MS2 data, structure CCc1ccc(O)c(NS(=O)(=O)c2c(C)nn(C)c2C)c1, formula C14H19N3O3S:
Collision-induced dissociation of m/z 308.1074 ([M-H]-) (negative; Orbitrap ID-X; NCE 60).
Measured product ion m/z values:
{Mz 109.0769 Int 100 = C6H9N2-; Mz 173.0388 Int 30 = C6H9N2O2S-; Mz 107.0612 Int 17 = C6H7N2-; Mz 153.0665 Int 12; Mz 94.0532 Int 10 = C5H6N2-}
